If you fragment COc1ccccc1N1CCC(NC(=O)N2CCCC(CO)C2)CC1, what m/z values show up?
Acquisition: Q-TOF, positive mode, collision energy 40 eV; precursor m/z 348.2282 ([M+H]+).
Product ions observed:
>30%: 190.123 [C12H16NO+] 233.129 [C13H17N2O2+]. 5-30%: 88.040 98.097 [C6H12N+] 136.076 [C8H10NO+] 142.087 [C7H12NO2+] 162.092 [C10H12NO+] 188.108 [C12H14NO+].
Collision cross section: 184.7
